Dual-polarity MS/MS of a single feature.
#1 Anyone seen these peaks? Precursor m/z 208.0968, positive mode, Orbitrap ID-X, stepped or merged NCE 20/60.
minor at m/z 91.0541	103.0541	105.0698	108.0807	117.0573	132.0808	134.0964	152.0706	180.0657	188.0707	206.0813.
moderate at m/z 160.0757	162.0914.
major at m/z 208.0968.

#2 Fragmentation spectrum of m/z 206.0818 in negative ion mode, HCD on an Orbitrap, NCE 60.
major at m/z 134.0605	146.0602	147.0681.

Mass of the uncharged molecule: 207.0895 from 208.0968 as [M+H]+, 207.0891 from 206.0818 as [M-H]-.
What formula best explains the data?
C11H13NO3
Product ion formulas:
from the [M+H]+ precursor, 162.0914 C10H12NO+; 160.0757 C10H10NO+; 152.0706 C8H10NO2+; 132.0808 C9H10N+
Give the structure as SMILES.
c12c(C(=O)O)cn(C)c(=O)c1CCCC2
Structure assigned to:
2-methyl-1-oxo-1,2,5,6,7,8-hexahydroisoquinoline-4-carboxylic acid
